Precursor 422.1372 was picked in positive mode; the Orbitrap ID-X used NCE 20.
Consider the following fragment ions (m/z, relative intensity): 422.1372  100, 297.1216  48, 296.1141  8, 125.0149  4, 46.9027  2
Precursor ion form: [M+H]+. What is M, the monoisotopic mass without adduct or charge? 421.1306. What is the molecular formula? C22H20ClN5O2. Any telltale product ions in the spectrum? 125.0149 = chlorobenzyl. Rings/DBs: 15. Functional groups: benzene ring; imidazole; pyrimidine; aryl chloride. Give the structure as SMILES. Cn1c(=O)[nH]c(=O)c2c1nc(N1CCc3ccccc3C1)n2Cc1ccccc1Cl.
